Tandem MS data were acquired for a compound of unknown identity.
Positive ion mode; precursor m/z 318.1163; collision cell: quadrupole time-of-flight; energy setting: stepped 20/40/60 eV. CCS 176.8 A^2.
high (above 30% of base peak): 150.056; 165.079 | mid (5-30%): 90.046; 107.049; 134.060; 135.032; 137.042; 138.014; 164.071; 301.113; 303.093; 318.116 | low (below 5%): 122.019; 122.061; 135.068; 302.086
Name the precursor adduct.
[M+H]+
Neutral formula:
C17H19NO3S
Predicted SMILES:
COc1ccc2c(c1)N(Cc1ccc(S(C)=O)cc1)CCO2
